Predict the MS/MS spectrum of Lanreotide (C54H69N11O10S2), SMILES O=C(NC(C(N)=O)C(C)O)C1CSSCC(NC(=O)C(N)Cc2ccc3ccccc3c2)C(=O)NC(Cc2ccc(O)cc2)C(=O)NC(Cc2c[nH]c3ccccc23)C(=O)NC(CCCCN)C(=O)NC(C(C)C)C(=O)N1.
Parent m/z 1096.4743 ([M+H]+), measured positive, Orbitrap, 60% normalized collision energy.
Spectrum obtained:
72.080 206
84.080 999
91.054 271
129.102 383
130.065 199
132.081 194
136.075 764
153.069 371
159.091 535
170.060 339
170.096 807
